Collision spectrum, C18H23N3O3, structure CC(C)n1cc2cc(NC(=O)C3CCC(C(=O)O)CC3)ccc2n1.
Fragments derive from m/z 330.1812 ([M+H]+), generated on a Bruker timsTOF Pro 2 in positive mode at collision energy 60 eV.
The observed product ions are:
above 30% of base peak	134.0716 [C7H8N3+]	81.0704 [C6H9+]	79.0548 [C6H7+]
5-30%	133.0638	117.0452 [C7H5N2+]	107.0608	80.0501 [C5H6N+]	77.0392 [C6H5+]
below 5%	90.0342
